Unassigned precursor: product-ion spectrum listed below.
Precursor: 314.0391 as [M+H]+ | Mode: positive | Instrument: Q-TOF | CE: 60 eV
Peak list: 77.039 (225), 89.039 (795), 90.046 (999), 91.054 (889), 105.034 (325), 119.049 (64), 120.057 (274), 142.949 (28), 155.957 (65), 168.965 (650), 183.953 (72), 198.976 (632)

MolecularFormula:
C13H16BrNO3
Structure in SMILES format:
COc1cc(Br)cc(CNC(=O)C2(O)CCC2)c1
